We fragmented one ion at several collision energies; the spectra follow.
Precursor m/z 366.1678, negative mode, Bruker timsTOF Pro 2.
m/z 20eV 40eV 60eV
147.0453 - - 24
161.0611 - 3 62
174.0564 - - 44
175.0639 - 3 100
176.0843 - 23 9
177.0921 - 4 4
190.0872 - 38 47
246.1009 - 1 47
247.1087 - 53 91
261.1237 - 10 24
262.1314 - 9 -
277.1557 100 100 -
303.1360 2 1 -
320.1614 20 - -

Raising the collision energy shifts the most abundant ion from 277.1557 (C15H21N2O3-) to 175.0639 (C10H9NO2-).
{"adduct": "[M+HCOO]-", "formula": "C16H23N3O4", "smiles": "C(N)(=O)NC(C)C(=O)NCc1cc(CC=C)c(OC)c(OC)c1", "name": "2-(carbamoylamino)-N-{[3,4-dimethoxy-5-(prop-2-en-1-yl)phenyl]methyl}propanamide"}
